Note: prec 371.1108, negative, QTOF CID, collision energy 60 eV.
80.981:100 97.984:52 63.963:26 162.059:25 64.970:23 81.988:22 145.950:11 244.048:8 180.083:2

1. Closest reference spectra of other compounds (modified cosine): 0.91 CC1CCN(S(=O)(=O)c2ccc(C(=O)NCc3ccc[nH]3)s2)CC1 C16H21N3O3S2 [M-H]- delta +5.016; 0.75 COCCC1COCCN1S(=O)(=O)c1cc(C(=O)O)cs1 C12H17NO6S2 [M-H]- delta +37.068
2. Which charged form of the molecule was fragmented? [M-H]-
3. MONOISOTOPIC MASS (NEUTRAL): 372.1177
4. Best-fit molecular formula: C16H24N2O4S2
5. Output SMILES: CC1CCN(S(=O)(=O)c2ccc(C(=O)NCC3(C)COC3)s2)CC1
6. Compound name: N-[(3-methyloxetan-3-yl)methyl]-5-[(4-methylpiperidin-1-yl)sulfonyl]thiophene-2-carboxamide
